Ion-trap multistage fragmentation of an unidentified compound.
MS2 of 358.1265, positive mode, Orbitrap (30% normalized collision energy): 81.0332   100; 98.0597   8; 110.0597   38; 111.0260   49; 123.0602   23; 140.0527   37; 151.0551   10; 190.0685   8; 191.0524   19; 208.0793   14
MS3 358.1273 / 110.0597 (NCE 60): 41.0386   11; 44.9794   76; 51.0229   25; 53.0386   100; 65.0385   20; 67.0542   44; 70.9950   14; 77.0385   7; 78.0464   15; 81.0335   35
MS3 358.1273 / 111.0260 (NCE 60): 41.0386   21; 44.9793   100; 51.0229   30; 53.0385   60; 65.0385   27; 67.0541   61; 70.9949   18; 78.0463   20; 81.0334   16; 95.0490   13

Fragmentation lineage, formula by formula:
C20H21FNO2S+, minus C14H13FOS gives C6H8NO+
C20H21FNO2S+, minus C14H14FNO2 gives C6H7S+
Adduct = [M+H]+
Formula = C20H20FNO2S
Smiles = O=C(CCc1ccccc1F)N(CCc1cccs1)Cc1ccoc1
